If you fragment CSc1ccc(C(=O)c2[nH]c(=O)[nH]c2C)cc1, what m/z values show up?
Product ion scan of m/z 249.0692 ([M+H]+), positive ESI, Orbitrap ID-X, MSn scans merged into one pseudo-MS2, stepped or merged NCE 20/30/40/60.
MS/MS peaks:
mz	Relative	Ion
249.069	44	C12H13N2O2S+
151.021	100	C8H7OS+
125.035	71	C5H5N2O2+
108.003	12	C6H4S+
79.054	30	C6H7+
69.045	85	C3H5N2+
44.979	38	CHS+
42.034	37
